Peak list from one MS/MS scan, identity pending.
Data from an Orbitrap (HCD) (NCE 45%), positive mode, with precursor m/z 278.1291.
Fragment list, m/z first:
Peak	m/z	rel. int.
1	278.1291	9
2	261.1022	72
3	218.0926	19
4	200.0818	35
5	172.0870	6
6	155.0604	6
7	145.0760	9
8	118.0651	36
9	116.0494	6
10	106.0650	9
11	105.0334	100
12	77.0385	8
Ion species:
[M+H]+
What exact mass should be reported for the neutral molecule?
277.1215
Peak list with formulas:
261.1022 C17H13N2O+, 200.0818 C11H10N3O+, 172.0870 C10H10N3+, 155.0604 C10H7N2+, 145.0760 C9H9N2+, 105.0334 C7H5O+, 77.0385 C6H5+
Marker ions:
105.0334 = benzoyl, 77.0385 = phenyl
Candidate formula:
C17H15N3O
What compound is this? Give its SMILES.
Cc1ccc(-n2cnc(N)c2C(=O)c2ccccc2)cc1
